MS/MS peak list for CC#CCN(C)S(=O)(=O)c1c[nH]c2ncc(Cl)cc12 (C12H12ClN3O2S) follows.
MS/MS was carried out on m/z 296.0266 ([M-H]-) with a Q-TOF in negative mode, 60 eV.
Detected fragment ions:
picco 87.0117 int. 8
picco 113.0142 int. 9
picco 114.0219 int. 30
picco 115.0298 int. 19
picco 122.9877 int. 5
picco 148.9911 int. 29
picco 149.9992 int. 100
picco 165.9932 int. 6
